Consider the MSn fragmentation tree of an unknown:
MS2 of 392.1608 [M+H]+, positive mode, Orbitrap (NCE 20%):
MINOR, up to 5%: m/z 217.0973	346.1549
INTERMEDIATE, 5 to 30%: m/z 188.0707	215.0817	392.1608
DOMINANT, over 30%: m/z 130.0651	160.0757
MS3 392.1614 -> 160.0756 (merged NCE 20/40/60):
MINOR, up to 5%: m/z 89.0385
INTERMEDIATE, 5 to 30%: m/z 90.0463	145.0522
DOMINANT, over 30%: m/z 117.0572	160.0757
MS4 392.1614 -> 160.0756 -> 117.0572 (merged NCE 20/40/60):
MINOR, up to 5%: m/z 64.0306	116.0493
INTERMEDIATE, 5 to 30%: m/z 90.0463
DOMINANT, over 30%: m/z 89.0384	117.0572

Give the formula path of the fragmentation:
C22H22N3O4+ -(C12H12N2O3)-> C10H10NO+ -(C2H3O)-> C8H7N+
Formula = C22H21N3O4
Smiles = O=C(Cn1ccc2cc(OC)ccc21)NC(Cc1c[nH]c2ccccc12)C(=O)O
